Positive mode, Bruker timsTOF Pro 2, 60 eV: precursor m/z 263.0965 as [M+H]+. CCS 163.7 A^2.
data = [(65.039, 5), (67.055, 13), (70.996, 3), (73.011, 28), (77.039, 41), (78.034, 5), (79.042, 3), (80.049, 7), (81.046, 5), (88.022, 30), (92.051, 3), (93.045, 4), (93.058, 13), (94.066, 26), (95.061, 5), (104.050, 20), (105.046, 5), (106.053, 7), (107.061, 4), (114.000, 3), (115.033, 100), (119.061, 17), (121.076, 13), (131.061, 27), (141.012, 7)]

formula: C12H14N4OS
smiles: s1cc(C)nc1NC(=O)c1cncnc1C(C)C
name: N-(4-methyl-1,3-thiazol-2-yl)-4-(propan-2-yl)pyrimidine-5-carboxamide
